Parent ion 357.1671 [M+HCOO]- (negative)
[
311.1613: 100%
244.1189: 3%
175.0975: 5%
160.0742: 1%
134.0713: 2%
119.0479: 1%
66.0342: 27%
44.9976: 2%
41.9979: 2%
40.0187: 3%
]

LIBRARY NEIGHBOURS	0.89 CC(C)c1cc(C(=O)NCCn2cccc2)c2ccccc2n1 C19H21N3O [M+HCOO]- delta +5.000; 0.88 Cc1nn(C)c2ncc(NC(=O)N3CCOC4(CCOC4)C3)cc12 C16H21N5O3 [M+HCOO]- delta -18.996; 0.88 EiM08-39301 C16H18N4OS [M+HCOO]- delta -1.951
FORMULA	C16H20N6O
RDBE	10
SMILES	Cc1nn(C)c(C)c1-c1cc(C(=O)NCCn2cccc2)[nH]n1
INSTRUMENT	Orbitrap ID-X
COLLISION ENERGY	merged NCE 15/20/60
